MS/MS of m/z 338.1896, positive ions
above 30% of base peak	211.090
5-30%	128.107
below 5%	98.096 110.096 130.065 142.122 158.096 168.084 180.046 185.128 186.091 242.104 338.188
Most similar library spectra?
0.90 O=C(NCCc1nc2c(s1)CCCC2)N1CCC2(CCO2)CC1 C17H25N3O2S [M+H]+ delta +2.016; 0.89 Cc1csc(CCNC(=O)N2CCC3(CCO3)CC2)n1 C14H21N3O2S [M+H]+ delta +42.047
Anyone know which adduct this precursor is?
[M+H]+
Formula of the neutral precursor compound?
C17H27N3O2S
Does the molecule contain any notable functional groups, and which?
urea; piperidine; thiazole
Annotation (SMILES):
CC(C)(C)c1nc(CCNC(=O)N2CCC3(CCO3)CC2)cs1
MS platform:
Orbitrap ID-X
CE:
NCE 30%
